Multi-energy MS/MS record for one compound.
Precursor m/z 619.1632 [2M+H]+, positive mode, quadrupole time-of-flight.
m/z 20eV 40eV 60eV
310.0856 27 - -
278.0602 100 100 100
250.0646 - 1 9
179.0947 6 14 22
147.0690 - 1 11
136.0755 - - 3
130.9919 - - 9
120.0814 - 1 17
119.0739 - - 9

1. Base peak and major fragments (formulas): 310.0856 C13H16N3O4S+, 120.0814 C8H10N+
2. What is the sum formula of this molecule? C13H15N3O4S
3. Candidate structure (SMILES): O=S(=O)(Nc1cc(C)c(C)c(C(=O)OC)c1)c1cn[nH]c1
